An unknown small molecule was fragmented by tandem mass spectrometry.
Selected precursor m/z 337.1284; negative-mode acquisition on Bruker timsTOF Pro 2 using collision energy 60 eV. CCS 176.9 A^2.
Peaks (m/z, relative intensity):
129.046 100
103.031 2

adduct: [M-H]-
formula: C16H17F3N4O
groups: amide, tertiary amine, pyridine, piperidine, trifluoromethyl
smiles: O=C(NC1CCCN(CC(F)(F)F)C1)c1ccnc2ccncc12
